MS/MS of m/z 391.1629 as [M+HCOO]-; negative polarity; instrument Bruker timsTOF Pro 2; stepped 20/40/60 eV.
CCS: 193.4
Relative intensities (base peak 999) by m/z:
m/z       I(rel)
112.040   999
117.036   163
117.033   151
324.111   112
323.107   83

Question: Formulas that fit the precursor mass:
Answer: C17H22N4O4 (+1.7 ppm), C13H27FO9 (+2.3 ppm), C11H24F2N4O6 (-4.9 ppm), C16H25F2N2O2P (+7.3 ppm); 53 CHNOPSFCl formulas within 10 ppm
Question: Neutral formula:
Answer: C17H22N4O4
Question: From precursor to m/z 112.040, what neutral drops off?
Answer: C13H17N3O4
Question: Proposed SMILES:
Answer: C1(c2nc(C(=O)N3CC(N4CC(C(=O)NC)CC4=O)C3)c(C)o2)CC1
Question: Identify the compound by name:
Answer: 1-[1-(2-cyclopropyl-5-methyl-1,3-oxazole-4-carbonyl)azetidin-3-yl]-N-methyl-5-oxopyrrolidine-3-carboxamide
